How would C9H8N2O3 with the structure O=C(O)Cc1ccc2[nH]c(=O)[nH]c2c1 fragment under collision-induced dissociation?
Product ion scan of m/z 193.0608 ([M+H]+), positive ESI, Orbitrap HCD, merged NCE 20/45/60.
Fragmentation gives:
abundant | 147.055; 193.061
less abundant | 92.049; 148.063
low abundance | 93.057; 119.060; 120.068; 165.066
